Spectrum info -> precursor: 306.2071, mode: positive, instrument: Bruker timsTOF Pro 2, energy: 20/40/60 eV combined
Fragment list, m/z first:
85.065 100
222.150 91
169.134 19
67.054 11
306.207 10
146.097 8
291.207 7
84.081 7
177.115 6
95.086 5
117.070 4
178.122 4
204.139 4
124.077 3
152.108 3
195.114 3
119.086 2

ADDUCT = [M+H]+
FORMULA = C18H27NO3
SMILES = Cc1ccccc1C1CN(CCOC2CCCCO2)CCO1
